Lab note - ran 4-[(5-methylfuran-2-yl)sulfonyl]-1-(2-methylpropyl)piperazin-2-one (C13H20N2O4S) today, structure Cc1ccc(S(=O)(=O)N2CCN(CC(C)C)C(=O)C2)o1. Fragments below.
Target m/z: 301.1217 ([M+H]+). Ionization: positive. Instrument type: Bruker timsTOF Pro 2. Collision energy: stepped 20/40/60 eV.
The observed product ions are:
peaks = [
    (81.034, 100, "C5H5O+"),
    (97.029, 62),
    (99.056, 24, "C4H7N2O+"),
    (100.113, 32, "C6H14N+"),
    (116.050, 21),
    (127.124, 25, "C7H15N2+"),
    (135.023, 26),
    (144.996, 79, "C5H5O3S+"),
    (155.119, 57, "C8H15N2O+"),
    (191.085, 97, "C7H15N2O2S+"),
    (202.054, 21, "C8H12NO3S+"),
    (203.086, 34, "C8H15N2O2S+"),
    (237.160, 36),
    (243.094, 18, "C11H17NO3S+"),
    (273.127, 79, "C12H21N2O3S+"),
    (301.123, 91, "C13H21N2O4S+")
]
